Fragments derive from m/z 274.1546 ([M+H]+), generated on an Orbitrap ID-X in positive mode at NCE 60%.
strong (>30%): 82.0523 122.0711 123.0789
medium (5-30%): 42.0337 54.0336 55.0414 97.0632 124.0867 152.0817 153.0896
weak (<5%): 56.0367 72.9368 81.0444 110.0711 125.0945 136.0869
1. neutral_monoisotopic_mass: 273.1477
2. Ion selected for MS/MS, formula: C15H20N3O2+
3. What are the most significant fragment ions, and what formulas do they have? 152.0817 C7H10N3O+; 124.0867 C6H10N3+; 123.0789 C6H9N3+; 122.0711 C6H8N3+; 97.0632 C4H7N3+
4. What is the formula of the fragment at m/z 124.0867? C6H10N3+
5. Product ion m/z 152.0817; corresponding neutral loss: C8H10O
6. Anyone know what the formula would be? C15H19N3O2
7. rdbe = 8
8. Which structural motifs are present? benzene ring
9. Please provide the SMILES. CCc1ccccc1OCc1nnc2n1CCOCC2
